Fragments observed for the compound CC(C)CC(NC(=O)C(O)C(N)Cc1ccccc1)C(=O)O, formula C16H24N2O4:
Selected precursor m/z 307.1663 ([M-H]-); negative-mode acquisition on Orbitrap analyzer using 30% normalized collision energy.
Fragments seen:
strong (>30%): 130.087 144.102 307.165
medium (5-30%): 72.993 114.092 133.065 188.092 263.175
